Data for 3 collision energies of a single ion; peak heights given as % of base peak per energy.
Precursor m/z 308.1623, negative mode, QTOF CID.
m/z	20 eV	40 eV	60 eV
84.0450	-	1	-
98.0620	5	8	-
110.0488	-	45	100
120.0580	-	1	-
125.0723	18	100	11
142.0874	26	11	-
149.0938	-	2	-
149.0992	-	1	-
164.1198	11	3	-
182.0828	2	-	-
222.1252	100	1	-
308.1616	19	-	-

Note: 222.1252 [C11H16N3O2-] is the top peak at low CE, replaced by 110.0488 [C5H6N2O-] once the energy is high.
Q: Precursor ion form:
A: [M-H]-
Q: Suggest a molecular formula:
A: C15H23N3O4
Q: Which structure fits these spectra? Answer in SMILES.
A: Cc1nn(C)c(C)c1OCC(=O)N(CC(C)C(=O)O)C1CC1
